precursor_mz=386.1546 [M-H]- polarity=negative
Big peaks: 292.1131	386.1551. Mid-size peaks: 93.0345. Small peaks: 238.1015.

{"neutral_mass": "387.1617", "formula": "C20H25N3O3S", "precursor_ion": "C20H24N3O3S-", "fragments": "292.1131 C14H18N3O2S-, 238.1015 C11H16N3OS-, 93.0345 C6H5O-", "smiles": "CCc1cnc(NC(=O)C2CCCN(C(=O)CCOc3ccccc3)C2)s1", "instrument": "Bruker timsTOF Pro 2", "collision_energy": "20 eV", "ccs": "196.0"}
